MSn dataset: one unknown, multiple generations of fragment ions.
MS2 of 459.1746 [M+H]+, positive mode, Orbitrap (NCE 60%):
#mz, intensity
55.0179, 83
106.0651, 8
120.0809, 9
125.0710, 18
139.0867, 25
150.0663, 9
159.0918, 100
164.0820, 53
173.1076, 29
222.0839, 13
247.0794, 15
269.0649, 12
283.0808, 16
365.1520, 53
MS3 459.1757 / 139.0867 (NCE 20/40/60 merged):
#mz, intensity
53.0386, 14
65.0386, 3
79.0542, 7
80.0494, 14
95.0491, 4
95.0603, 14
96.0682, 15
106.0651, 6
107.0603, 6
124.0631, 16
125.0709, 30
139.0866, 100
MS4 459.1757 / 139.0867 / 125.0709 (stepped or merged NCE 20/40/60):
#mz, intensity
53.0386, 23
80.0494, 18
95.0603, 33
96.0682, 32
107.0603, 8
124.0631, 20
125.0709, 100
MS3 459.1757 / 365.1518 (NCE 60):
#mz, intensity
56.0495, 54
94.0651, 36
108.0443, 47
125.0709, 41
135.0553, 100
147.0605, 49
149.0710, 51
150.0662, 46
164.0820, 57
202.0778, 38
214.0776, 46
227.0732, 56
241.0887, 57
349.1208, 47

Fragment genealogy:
C22H22F3N6O2+, minus C15H11F3N4O gives C7H11N2O+, minus CH2 gives C6H9N2O+
C22H22F3N6O2+, minus C3H4F2O gives C19H18FN6O+
{"formula": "C22H21F3N6O2", "class": "Benzenoids > Benzene and substituted derivatives > Anilides", "smiles": "C=CC(=O)Nc1cc(C)ccc1Nc1nc(Nc2cc(OC)ncc2C)ncc1C(F)(F)F"}
